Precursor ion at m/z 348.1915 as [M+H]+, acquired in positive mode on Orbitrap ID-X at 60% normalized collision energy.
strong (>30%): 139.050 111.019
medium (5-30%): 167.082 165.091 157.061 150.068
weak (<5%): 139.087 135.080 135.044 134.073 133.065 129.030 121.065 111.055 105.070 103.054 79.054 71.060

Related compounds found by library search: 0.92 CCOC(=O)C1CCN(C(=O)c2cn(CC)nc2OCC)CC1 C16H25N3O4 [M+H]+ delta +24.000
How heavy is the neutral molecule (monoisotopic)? 347.1845
Formula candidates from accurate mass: C18H25N3O4 (-0.8 ppm), C18H28ClF2NO (+4.2 ppm), C19H21N7 (-4.7 ppm); 20 CHNOPSFCl formulas within 5 ppm
Assigned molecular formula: C18H25N3O4
Proposed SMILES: CCOc1nn(CC)cc1C(=O)NCCc1ccc(OC)c(OC)c1
